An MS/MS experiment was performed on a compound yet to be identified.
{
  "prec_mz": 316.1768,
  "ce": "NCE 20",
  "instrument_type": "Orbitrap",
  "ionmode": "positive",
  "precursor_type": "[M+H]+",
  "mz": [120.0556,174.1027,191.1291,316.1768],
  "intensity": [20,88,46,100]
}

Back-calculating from [M+H]+, 316.1768 - 1.0073 yields a neutral mass of 315.1695 Da.
5 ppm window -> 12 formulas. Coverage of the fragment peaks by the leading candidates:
C16H21N5O2 0.0 ppm, 100%
C8H23ClFN9O -0.9 ppm, 30%
C11H22ClN9 +2.7 ppm, 43%
C13H22FN5O3 -3.6 ppm, 43%
Best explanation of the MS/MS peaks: C16H21N5O2 (0.0 ppm, RDBE 9).
Can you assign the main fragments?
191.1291 C10H15N4+, loss of C6H7NO2
174.1027 C10H12N3+, loss of C6H10N2O2
120.0556 C6H6N3+, loss of C10H16N2O2
Structural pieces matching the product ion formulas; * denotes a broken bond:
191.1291 *NC(c1nnc2ccccn12)C(C)C
174.1027 *C(c1nnc2ccccn12)C(C)C
120.0556 *c1nnc2ccccn12
Candidate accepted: CC(C)C(NC(=O)C1CCCC(=O)N1)c1nnc2ccccn12, C16H21N5O2.
